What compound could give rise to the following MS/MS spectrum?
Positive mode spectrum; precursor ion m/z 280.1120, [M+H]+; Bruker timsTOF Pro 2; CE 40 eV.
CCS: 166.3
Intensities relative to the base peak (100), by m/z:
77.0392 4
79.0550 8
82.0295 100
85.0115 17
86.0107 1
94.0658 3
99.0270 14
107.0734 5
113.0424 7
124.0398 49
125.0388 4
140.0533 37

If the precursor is [M+H]+, then M = 280.1120 - 1.0073 = 279.1047 Da.
Taking C13H17N3O2S from the 23 candidates at 10 ppm (+2.1 ppm error, RDBE 7).
Fragments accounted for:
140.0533 C7H10NS+, loss of C6H8N2O2
124.0398 C6H6NO2+, loss of C7H12N2S
82.0295 C4H4NO+, loss of C9H14N2OS
Annotation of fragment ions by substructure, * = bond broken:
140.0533 *Cc1nc(C(C)C)cs1
124.0398 *C(=O)c1c(C)noc1C
The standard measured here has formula C13H17N3O2S and structure Cc1noc(C)c1C(=O)NCc1nc(C(C)C)cs1.
A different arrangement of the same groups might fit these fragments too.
